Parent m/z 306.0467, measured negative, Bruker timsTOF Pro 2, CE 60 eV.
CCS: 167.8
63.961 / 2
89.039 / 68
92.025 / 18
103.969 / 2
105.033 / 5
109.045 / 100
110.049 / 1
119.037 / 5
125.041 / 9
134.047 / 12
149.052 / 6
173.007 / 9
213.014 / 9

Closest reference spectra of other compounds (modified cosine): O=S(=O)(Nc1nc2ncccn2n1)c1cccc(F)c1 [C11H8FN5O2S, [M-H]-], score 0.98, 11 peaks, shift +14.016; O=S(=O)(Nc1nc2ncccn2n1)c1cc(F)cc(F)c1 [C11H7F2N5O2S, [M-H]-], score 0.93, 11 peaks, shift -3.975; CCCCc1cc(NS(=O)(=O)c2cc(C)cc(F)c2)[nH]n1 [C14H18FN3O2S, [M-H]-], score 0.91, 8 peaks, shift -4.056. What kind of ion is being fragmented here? [M-H]-. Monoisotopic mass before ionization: 307.0539. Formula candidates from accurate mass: C12H10FN5O2S (+0.2 ppm), C10H12F2N3O4P (+2.0 ppm), C11H14FNO6S (+4.5 ppm), C14H11ClFN3O2 (+5.2 ppm), C11H12ClF6N (-7.4 ppm); 61 CHNOPSFCl formulas within 10 ppm. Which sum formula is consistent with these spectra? C12H10FN5O2S. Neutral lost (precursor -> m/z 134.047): C7H5FO2S. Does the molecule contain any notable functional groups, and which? sulfonamide; benzene ring; pyrimidine; aryl fluoride. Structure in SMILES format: Cc1ccc(S(=O)(=O)Nc2nc3ncccn3n2)cc1F.
